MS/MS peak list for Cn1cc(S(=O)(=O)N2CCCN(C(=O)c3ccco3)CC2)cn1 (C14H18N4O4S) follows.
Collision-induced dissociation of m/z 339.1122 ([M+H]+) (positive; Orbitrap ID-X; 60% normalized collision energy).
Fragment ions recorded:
strong (>30%): 95.0123
medium (5-30%): 109.0392 145.0062
weak (<5%): 42.0336 97.0392
